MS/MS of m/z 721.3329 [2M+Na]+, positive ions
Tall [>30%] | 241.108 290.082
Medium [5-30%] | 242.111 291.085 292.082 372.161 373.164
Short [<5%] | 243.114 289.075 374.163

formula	C19H27NO3S
fragments	372.161 C19H27NNaO3S+; 290.082 C13H17NNaO3S+
smiles	O=C(COCC1CC1)Nc1cccc(CS(=O)C2CCCCC2)c1
instrument	Bruker timsTOF Pro 2
collision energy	60 eV
ccs	276.2
